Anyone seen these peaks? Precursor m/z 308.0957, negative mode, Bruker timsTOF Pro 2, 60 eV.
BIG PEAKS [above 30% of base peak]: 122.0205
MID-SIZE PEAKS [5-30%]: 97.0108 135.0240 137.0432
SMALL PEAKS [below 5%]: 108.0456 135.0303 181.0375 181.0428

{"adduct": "[M-H]-", "formula": "C15H19NO4S", "precursor_ion": "C15H18NO4S-", "fragments": "137.0432 C8H9S-, 122.0205 C7H6S-, 97.0108 C5H5S-", "rdbe": "7", "name": "2-{4-[2-(3-methylthiophen-2-yl)cyclopropanecarbonyl]morpholin-2-yl}acetic acid", "smiles": "Cc1ccsc1C1CC1C(=O)N1CCOC(CC(=O)O)C1"}
